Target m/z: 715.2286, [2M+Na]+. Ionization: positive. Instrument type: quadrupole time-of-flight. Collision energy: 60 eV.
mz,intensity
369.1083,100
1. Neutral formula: C17H19ClN4O2
2. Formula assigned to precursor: C34H38Cl2N8NaO4+
